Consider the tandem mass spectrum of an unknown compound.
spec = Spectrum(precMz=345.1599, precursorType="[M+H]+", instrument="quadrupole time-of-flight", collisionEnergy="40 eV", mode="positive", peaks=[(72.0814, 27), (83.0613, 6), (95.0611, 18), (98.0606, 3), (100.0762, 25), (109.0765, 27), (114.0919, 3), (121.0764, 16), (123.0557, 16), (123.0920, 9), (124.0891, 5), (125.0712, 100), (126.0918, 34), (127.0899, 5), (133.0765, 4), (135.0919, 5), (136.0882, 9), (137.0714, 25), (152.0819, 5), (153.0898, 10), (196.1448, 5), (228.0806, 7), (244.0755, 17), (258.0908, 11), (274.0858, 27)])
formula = C14H24N4O4S
smiles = CCN1CCOC(CNS(=O)(=O)C2COC2)C1c1ccnn1C
